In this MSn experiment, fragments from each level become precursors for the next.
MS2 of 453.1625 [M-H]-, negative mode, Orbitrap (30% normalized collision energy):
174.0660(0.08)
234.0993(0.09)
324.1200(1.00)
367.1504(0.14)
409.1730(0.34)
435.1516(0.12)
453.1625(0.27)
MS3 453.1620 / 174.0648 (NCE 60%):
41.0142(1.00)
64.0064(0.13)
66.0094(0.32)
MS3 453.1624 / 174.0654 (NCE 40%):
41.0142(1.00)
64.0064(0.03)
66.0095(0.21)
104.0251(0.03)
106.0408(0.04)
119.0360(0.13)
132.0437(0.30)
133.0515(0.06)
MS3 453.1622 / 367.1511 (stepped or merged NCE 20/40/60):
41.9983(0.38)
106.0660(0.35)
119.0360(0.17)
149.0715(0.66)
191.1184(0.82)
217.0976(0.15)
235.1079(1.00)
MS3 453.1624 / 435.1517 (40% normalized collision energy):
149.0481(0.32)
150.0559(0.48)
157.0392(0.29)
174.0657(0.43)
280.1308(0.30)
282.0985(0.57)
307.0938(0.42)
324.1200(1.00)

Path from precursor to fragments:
C20H21N8O5-, minus C13H15N2O5 gives C7H6N6-
C20H21N8O5-, minus H2O gives C20H19N8O4-
MolecularFormula: C20H22N8O5
Which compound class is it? Organic acids and derivatives > Carboxylic acids and derivatives > Amino acids, peptides, and analogues
Name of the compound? methotrexate
Structure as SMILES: CN(Cc1cnc2nc(N)nc(N)c2n1)c1ccc(C(=O)NC(CCC(=O)O)C(=O)O)cc1
